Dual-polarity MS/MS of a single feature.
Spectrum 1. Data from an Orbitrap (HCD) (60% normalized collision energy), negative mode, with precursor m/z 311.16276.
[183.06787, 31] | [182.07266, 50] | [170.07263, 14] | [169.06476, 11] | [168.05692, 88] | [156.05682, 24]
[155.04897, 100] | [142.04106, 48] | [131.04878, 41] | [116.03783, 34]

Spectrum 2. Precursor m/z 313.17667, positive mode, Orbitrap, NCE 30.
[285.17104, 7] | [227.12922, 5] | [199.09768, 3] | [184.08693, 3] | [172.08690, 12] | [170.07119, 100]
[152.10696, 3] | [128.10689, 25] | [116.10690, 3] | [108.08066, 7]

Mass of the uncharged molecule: 312.1700 from 311.16276 as [M-H]-; 312.1694 from 313.17667 as [M+H]+.
- What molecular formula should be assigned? C16H20N6O
- Major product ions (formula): from the [M-H]- precursor, 183.06787 C10H7N4-; 131.04878 C7H5N3-; 116.03783 C7H4N2-
- Connectivity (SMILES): c1c(-n2cc(CN3CC(C)OC(C)C3)nn2)ccc2nc[nH]c12
